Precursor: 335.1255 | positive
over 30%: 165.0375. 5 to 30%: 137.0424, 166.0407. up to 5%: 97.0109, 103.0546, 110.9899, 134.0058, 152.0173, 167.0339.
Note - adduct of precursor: [M+H]+. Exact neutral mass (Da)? 334.1174. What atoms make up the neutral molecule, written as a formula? C17H22N2OS2. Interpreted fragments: 165.0375 C9H9OS+, 137.0424 C8H9S+. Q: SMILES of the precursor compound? CN(C)C(CNC(=O)c1csc2c1CCCC2)c1cccs1. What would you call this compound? N-[2-(dimethylamino)-2-(thiophen-2-yl)ethyl]-4,5,6,7-tetrahydro-1-benzothiophene-3-carboxamide. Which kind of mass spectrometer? Bruker timsTOF Pro 2. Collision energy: 40 eV. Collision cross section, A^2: 182.1.
